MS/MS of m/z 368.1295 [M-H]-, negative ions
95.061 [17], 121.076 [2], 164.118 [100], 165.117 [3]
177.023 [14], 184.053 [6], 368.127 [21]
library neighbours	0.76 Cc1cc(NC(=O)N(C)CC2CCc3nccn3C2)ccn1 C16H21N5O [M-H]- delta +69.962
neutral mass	369.1356
formula	C19H20ClN5O
fragments	177.023 C9H6ClN2-; 164.118 C9H14N3-; 95.061 C5H7N2-
groups	amide; benzene ring; piperidine; pyrazole; aryl chloride
smiles	Cc1cc(C2CCCN(C(=O)c3c[nH]nc3-c3cccc(Cl)c3)C2)[nH]n1
name	1-[3-(3-chlorophenyl)-1H-pyrazole-4-carbonyl]-3-(3-methyl-1H-pyrazol-5-yl)piperidine
instrument	Bruker timsTOF Pro 2
collision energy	40 eV
ccs	213.2
